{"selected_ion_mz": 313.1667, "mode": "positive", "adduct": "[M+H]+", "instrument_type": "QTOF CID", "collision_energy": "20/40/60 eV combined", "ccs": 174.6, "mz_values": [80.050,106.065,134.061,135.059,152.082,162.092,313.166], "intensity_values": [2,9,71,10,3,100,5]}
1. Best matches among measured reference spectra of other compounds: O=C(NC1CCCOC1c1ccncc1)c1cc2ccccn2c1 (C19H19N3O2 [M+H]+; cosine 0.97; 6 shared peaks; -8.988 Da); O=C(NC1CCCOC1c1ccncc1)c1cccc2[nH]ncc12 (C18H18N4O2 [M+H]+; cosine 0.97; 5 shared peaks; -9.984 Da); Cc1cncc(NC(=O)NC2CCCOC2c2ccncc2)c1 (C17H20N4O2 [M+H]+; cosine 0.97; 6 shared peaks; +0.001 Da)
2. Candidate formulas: C8H22FN8O2P (+2.2 ppm), C17H20N4O2 (+2.6 ppm), C9H24N6O4S (+4.6 ppm), C14H26F2O3S (+7.5 ppm), C15H30Cl2O2 (-9.2 ppm); 31 CHNOPSFCl formulas within 10 ppm
3. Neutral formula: C17H20N4O2
4. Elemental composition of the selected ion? C17H21N4O2+
5. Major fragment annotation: 162.092 C10H12NO+, 152.082 C7H10N3O+, 134.061 C8H8NO+, 106.065 C7H8N+
6. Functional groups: urea; pyridine
7. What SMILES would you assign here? c1nc(C)ccc1NC(=O)NC1CCCOC1c1ccncc1
